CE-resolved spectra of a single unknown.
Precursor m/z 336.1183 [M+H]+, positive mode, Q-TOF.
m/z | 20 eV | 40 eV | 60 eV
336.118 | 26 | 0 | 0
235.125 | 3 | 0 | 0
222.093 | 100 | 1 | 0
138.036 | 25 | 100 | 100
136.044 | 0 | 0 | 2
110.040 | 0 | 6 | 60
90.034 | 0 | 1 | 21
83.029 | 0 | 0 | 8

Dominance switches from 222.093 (C12H13FNO2+) to 138.036 (C7H5FNO+) across the collision energy range.
Major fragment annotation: 222.093 C12H13FNO2+; 138.036 C7H5FNO+; 110.040 C6H5FN+; 90.034 C6H4N+. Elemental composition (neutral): C16H18FN3O2S. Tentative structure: CC(C)CC(=O)Nc1ccc(C(=O)N(C)c2nccs2)cc1F.
